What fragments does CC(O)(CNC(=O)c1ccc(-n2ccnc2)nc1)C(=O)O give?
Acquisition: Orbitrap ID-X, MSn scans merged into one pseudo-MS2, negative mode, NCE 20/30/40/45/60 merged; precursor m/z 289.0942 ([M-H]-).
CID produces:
<5%: [50.0035,117.0460,227.0932]
5-30%: [70.0297,93.0459,187.0619,188.0460,228.0651,271.0829]
>30%: [41.9983,67.0301,98.0246,144.0567,243.0883,289.0935]
